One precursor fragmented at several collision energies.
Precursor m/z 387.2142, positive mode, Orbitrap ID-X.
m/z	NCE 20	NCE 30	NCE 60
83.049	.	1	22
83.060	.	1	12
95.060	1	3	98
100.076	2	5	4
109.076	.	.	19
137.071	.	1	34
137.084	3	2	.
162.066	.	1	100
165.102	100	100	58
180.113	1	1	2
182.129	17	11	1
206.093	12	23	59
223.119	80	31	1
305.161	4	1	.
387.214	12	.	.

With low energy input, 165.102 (C9H13N2O+) is the prominent product ion; with high energy input, 162.066 (C8H8N3O+) is.
{"adduct": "[M+H]+", "fragments": "223.119 C10H15N4O2+; 206.093 C10H12N3O2+; 182.129 C9H16N3O+; 165.102 C9H13N2O+; 162.066 C8H8N3O+; 137.071 C7H9N2O+; 109.076 C6H9N2+; 95.060 C5H7N2+", "formula": "C19H26N6O3", "smiles": "Cn1cc(C2OCCCC2NC(=O)Nc2ccc(N3CCOCC3)nc2)cn1"}
